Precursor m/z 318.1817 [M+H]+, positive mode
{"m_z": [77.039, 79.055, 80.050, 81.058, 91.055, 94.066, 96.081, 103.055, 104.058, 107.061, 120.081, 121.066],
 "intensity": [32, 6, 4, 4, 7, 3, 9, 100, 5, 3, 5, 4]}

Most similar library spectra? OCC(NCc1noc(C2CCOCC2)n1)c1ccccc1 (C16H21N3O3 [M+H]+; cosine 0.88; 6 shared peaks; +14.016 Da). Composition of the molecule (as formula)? C17H23N3O3. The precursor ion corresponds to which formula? C17H24N3O3+. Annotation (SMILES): Cc1noc(C)c1C(C)CNC(=O)NC(CO)c1ccccc1. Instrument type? Bruker timsTOF Pro 2. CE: 60 eV. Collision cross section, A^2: 168.8.
